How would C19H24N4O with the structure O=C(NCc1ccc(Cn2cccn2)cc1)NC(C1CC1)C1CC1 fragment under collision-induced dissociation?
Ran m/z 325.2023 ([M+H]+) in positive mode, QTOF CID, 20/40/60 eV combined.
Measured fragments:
+++ [over 30%]:
91.0549, 146.0609, 163.0875
++ [5 to 30%]:
77.0388, 93.0707, 95.0860, 118.0659, 119.0498, 120.0816, 325.2020
+ [up to 5%]:
103.0549, 197.1341
CCS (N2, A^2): 181.9
